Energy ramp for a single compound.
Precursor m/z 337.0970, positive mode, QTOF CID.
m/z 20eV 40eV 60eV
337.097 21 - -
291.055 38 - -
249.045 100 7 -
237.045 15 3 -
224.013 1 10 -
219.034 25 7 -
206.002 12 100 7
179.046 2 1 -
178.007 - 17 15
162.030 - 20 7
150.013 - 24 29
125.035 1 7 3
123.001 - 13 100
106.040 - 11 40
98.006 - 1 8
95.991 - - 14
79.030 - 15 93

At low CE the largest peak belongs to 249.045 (C10H9N4O2S+); by high CE, 123.001 (C5H3N2S+) is largest.
1. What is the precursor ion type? [M+H]+
2. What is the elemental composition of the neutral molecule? C14H16N4O4S
3. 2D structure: CCOC(=O)CCN(C)C(=O)c1coc(Sc2ncccn2)n1
